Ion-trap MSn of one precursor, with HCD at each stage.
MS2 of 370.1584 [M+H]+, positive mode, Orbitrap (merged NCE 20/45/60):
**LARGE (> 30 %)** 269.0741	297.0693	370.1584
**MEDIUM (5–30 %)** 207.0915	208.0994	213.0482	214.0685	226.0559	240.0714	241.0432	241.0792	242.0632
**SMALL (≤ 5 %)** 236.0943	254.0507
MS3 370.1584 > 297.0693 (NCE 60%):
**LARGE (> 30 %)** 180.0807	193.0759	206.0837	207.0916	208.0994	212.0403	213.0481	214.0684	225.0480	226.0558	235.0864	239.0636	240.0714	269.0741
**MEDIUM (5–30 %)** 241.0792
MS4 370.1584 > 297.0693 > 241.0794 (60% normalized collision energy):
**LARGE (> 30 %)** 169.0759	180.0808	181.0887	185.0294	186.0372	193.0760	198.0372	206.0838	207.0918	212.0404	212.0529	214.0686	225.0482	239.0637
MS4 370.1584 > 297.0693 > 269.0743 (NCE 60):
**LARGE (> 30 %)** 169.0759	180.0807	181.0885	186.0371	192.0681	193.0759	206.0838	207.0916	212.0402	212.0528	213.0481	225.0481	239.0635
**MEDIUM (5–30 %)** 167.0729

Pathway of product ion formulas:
C20H24N3O2S+ -(C4H11N)-> C16H13N2O2S+ -(C2O2)-> C14H13N2S+
C20H24N3O2S+ -(C4H11N)-> C16H13N2O2S+ -(CO)-> C15H13N2OS+
FORMULA	C20H23N3O2S
SMILES	CCN(CC)C(=O)c1sc2nc(-c3ccco3)c3c(c2c1N)CCCC3
NAME	1-amino-N,N-diethyl-5-(furan-2-yl)-6,7,8,9-tetrahydrothieno[2,3-c]isoquinoline-2-carboxamide
